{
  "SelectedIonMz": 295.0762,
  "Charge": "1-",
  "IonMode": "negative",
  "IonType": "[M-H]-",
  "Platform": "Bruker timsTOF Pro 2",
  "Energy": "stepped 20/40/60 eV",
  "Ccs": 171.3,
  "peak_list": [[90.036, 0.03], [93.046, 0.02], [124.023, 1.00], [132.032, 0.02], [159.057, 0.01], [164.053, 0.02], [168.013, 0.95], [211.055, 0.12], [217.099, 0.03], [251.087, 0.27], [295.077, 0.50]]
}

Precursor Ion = C13H15N2O4S-
Fragments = 251.087 C12H15N2O2S-, 211.055 C9H11N2O2S-, 168.013 C7H6NO2S-, 124.023 C6H6NS-
Neutral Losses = CO2 (carbon dioxide) to 251.087
Formula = C13H16N2O4S
Groups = carboxylic acid; amide; morpholine; thiazole
Name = 2-[4-(2-cyclopropyl-1,3-thiazole-4-carbonyl)morpholin-2-yl]acetic acid
Smiles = O=C(O)CC1CN(C(=O)c2csc(C3CC3)n2)CCO1
